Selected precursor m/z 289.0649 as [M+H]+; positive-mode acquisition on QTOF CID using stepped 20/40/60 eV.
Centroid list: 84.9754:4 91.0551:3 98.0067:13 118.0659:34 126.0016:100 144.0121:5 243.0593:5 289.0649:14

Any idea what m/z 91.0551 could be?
C7H7+
Notable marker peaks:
91.0551 = benzyl/tropylium
So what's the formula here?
C14H12N2O3S
Unsaturation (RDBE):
10
What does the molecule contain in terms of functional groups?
carboxylic acid; amide; benzene ring; thiazole
Compound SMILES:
Cc1nc(C(=O)N2CC(C(=O)O)c3ccccc32)cs1
